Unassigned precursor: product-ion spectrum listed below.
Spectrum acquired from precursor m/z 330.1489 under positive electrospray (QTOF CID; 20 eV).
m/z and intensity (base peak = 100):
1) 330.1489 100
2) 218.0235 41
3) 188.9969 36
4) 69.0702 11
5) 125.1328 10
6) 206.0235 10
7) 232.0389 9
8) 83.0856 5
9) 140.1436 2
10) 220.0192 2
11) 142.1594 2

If [M+H]+ is correct, the neutral compound is 330.1489 - 1.0073 = 329.1416 Da.
formula_candidates=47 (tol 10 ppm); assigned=C14H23N3O4S; error=+2.1 ppm; rdbe=5
Going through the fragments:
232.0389 C7H10N3O4S+, loss of C7H14
188.9969 C5H5N2O4S+, loss of C9H19N
125.1328 C9H17+, loss of C5H7N3O4S
83.0856 C6H11+, loss of C8H13N3O4S
69.0702 C5H9+, loss of C9H15N3O4S
Substructures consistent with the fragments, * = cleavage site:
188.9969 *S(=O)(=O)c1cnn(CC(=O)O)c1
125.1328 *CC(C)(C)CCC(*)(C)C
83.0856 *CCC(C)(C)C*
Structure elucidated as CC1(C)CCC(C)(C)CN1S(=O)(=O)c1cnn(CC(=O)O)c1; its formula is C14H23N3O4S.
